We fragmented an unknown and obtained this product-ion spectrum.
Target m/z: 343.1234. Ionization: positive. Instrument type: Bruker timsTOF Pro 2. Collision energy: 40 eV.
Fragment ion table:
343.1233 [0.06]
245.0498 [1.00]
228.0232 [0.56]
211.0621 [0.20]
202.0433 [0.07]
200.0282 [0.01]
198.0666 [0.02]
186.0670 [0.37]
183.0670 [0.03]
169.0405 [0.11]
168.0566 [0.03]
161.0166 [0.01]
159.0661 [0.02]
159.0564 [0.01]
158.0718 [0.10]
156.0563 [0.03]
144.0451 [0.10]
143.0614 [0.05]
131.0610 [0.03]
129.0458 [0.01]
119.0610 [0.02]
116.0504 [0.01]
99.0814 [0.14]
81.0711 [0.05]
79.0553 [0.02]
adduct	[M+H]+
formula	C17H18N4O2S
smiles	O=c1[nH]c(SCC2CCOCC2)nc2c1cnn2-c1ccccc1
